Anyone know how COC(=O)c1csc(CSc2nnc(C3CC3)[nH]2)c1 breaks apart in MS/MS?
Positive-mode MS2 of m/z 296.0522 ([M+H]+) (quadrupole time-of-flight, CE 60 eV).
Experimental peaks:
68.9803 = 128
84.0036 = 36 [C4H4S+]
94.9957 = 352 [C5H3S+]
96.0030 = 112 [C5H4S+]
97.0113 = 424 [C5H5S+]
111.9983 = 30
122.9905 = 61 [C6H3OS+]
125.0062 = 999 [C6H5OS+]
155.0167 = 175 [C7H7O2S+]
CCS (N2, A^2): 164.2
